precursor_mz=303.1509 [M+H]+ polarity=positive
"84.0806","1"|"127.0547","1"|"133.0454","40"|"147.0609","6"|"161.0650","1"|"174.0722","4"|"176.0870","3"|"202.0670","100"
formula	C17H19FN2O2
smiles	Cn1c(C(=O)NCC2(CO)CC2)ccc1-c1ccc(F)cc1
name	5-(4-fluorophenyl)-N-{[1-(hydroxymethyl)cyclopropyl]methyl}-1-methyl-1H-pyrrole-2-carboxamide
instrument	Bruker timsTOF Pro 2
collision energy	40 eV
ccs	175.1
